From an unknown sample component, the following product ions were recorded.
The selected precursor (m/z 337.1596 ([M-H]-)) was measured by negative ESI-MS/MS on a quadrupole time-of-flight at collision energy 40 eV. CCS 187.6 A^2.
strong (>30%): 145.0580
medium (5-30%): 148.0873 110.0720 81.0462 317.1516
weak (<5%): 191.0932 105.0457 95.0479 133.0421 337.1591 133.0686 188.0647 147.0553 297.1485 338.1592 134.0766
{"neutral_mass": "338.1667", "precursor_ion": "C15H19F2N6O-", "fragments": "317.1516 C15H18FN6O-; 191.0932 C9H11N4O-; 148.0873 C8H10N3-; 145.0580 C6H7F2N2-; 110.0720 C5H8N3-; 105.0457 C6H5N2-; 81.0462 C4H5N2-", "neutral_losses": "FH (hydrogen fluoride) to 317.1516", "formula": "C15H20F2N6O", "rdbe": "8", "groups": "amide; pyrazole", "smiles": "CCc1nc2n(n1)CC(NC(=O)c1cn(CC(F)F)nc1C)CC2"}
